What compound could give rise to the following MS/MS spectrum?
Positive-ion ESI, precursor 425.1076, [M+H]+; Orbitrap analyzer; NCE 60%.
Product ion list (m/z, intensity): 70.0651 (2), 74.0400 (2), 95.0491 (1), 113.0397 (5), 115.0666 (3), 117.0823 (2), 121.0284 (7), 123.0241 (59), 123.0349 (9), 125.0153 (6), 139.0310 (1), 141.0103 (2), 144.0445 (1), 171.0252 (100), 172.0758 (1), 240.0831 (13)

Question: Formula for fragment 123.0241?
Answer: C7H4FO+
Question: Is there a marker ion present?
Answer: 125.0153 = chlorobenzyl
Question: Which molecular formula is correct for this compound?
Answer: C20H19ClF2N2O4
Question: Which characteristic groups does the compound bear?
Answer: amide; alcohol; benzene ring; piperazine; aryl chloride
Question: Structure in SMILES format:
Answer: c1ccc(OC(F)F)c(C(=O)N2CCN(C(=O)C(O)c3ccccc3Cl)CC2)c1
